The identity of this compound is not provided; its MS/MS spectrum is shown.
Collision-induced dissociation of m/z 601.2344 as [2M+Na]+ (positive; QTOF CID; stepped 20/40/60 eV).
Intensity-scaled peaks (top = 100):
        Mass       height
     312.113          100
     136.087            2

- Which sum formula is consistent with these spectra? C15H16FN3O2
- Enter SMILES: Cc1cc(F)cc(C(=O)OCc2nnc(C)n2C2CC2)c1
